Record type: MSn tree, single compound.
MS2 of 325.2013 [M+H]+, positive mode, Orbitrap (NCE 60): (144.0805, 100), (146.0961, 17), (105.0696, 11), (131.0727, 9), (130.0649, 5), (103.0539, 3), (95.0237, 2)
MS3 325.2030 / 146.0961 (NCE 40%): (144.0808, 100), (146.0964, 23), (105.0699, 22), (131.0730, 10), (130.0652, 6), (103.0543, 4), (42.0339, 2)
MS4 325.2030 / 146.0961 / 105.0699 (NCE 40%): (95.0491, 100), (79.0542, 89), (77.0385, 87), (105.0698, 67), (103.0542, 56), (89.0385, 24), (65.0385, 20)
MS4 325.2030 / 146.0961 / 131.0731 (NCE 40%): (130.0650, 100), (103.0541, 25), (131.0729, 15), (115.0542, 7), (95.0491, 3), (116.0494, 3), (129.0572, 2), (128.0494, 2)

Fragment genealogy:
C19H25N4O+, minus C9H13N3O gives C10H12N+, minus C2H3N gives C8H9+
C19H25N4O+, minus C9H13N3O gives C10H12N+, minus CH3 gives C9H9N+
{"formula": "C19H24N4O", "smiles": "CN1Cc2ccccc2C(NC(=O)c2ccnn2C2CCCC2)C1"}
